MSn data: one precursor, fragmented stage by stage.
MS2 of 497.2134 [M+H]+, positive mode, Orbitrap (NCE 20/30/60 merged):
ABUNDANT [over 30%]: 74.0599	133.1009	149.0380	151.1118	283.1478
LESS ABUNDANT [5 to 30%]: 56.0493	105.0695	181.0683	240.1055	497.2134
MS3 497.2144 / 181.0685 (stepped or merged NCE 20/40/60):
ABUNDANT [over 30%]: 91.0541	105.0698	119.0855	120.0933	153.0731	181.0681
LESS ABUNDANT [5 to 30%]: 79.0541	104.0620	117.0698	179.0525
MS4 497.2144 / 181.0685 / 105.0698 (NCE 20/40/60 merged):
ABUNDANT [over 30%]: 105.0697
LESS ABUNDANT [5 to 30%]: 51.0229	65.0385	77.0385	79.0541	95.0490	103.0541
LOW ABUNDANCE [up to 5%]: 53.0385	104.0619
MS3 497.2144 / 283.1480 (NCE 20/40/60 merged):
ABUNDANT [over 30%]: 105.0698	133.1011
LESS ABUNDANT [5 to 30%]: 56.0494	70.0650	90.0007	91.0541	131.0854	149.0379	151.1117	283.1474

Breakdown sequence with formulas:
C24H37N2O5S2+, minus C14H24N2O4S gives C10H13OS+
FORMULA	C24H36N2O5S2
SMILES	Cc1cc(C)c(C)c(S(=O)(=O)NCCN(CCO)S(=O)(=O)c2c(C)c(C)cc(C)c2C)c1C
